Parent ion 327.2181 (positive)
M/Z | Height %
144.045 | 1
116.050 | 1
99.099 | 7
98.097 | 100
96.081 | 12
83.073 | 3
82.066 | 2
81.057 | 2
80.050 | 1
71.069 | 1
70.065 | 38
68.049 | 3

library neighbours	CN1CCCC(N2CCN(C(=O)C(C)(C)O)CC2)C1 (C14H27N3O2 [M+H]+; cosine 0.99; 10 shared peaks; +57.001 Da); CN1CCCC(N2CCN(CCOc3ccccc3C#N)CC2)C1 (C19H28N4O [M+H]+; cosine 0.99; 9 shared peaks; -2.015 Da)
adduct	[M+H]+
neutral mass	326.2107
candidate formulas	C11H28ClFN8 (-0.4 ppm), C19H26N4O (+0.5 ppm), C18H30O5 (+4.6 ppm), C13H28F2N4O3 (-6.5 ppm), C16H30N4OS (-9.8 ppm); 22 CHNOPSFCl formulas within 10 ppm
formula	C19H26N4O
fragments	98.097 C6H12N+; 96.081 C6H10N+; 83.073 C5H9N+; 70.065 C4H8N+; 68.049 C4H6N+
smiles	Cc1cc(C#N)ccc1C(=O)N1CCN(C2CCCN(C)C2)CC1
name	3-methyl-4-[4-(1-methylpiperidin-3-yl)piperazine-1-carbonyl]benzonitrile
instrument	Bruker timsTOF Pro 2
collision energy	60 eV
ccs	184.4
